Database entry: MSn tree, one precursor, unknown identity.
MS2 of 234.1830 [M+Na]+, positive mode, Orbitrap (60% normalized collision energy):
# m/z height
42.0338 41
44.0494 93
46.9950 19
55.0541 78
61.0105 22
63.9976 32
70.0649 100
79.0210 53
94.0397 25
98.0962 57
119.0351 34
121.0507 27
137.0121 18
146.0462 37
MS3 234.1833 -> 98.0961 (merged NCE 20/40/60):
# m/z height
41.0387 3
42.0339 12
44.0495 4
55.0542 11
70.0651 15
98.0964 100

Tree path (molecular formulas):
C13H25NNaO+ -(C7H13NaO)-> C6H12N+
1. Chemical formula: C13H25NO
2. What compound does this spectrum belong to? Ethyl menthane carboxamide
3. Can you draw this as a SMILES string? CC(C)C1CCC(C)CC1C(=O)NCC
